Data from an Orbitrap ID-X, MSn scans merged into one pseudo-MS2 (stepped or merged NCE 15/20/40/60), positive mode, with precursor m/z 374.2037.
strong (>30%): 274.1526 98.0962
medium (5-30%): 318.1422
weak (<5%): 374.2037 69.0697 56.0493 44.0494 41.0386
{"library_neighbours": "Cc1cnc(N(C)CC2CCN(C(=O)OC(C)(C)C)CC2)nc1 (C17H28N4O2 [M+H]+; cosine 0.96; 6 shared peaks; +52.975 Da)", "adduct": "[M+H]+", "neutral_mass": "373.1977", "formula": "C18H26F3N3O2", "precursor_ion": "C18H27F3N3O2+", "fragments": "318.1422 C14H19F3N3O2+, 274.1526 C13H19F3N3+, 98.0962 C6H12N+", "rdbe": "6", "groups": "carbamate; pyridine; piperidine; trifluoromethyl", "smiles": "CN(CC1CCN(C(=O)OC(C)(C)C)CC1)c1cc(C(F)(F)F)ccn1"}
